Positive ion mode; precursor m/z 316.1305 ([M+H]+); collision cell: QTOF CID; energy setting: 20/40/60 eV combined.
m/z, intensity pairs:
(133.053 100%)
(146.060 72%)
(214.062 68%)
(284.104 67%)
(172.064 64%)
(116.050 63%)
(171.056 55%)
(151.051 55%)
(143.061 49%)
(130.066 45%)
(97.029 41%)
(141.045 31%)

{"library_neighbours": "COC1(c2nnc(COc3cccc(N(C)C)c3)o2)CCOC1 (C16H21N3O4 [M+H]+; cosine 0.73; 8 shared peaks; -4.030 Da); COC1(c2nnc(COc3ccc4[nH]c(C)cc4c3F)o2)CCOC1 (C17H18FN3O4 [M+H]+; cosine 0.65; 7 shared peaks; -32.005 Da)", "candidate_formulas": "C16H17N3O4 (+4.2 ppm), C11H23FNO6P (-4.7 ppm), C13H21ClF3NO2 (+6.1 ppm), C11H18ClN7O2 (+6.9 ppm); 43 CHNOPSFCl formulas within 10 ppm", "formula": "C16H17N3O4", "fragments": "284.104 C15H14N3O3+; 214.062 C11H8N3O2+; 146.060 C9H8NO+; 133.053 C8H7NO+; 116.050 C8H6N+", "smiles": "COC1(c2nnc(COc3ccc4[nH]ccc4c3)o2)CCOC1"}
